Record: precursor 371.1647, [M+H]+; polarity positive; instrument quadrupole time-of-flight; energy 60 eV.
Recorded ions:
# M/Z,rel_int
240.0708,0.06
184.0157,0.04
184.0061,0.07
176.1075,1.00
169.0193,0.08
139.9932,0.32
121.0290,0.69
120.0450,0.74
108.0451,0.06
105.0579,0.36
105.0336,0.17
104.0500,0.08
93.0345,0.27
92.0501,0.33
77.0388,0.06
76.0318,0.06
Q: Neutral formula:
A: C17H26N2O5S
Q: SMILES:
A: CC(C)CNS(=O)(=O)c1ccc(C(=O)N2CCC(CO)C(O)C2)cc1
